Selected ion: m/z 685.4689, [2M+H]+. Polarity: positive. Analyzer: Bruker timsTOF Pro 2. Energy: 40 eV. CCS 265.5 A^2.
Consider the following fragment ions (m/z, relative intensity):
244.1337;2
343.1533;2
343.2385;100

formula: C21H30N2O2
precursor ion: C42H61N4O4+
fragments: 343.2385 C21H31N2O2+
smiles: CCC1(C(=O)Nc2ccc(C(=O)N3CCCC(C)C3)cc2C)CCC1
